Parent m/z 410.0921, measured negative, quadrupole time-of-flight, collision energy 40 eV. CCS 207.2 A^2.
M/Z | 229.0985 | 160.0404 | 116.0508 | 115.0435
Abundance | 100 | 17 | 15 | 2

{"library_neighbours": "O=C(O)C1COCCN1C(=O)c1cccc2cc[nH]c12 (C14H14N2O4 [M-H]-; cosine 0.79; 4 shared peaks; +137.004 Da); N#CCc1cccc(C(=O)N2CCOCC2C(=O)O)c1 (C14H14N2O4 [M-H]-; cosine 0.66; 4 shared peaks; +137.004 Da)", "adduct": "[M-H]-", "candidate_formulas": "C21H18ClN3O4 (+1.9 ppm), C19H23ClFN3S2 (-3.0 ppm), C20H21ClF2NO2P (+6.6 ppm); 200 CHNOPSFCl formulas within 10 ppm", "formula": "C21H18ClN3O4", "precursor_ion": "C21H17ClN3O4-", "smiles": "O=C(Nc1cccc(C(=O)N2CCOCC2)c1)c1cc(-c2cccc(Cl)c2)no1"}
